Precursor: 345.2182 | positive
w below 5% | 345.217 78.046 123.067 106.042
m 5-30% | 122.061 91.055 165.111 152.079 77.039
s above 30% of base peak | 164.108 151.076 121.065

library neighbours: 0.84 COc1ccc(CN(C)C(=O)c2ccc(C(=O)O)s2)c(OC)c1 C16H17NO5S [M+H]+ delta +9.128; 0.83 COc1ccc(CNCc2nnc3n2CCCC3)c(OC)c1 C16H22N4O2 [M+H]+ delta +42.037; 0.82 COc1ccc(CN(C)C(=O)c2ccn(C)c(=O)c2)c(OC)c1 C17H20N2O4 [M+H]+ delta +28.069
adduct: [M+H]+
formula: C20H28N2O3
smiles: COc1cc(OC)ccc1CN(C)C(=O)c1cc(C)n(C(C)C)c1C
instrument: Bruker timsTOF Pro 2
collision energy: 20/40/60 eV combined
ccs: 187.8
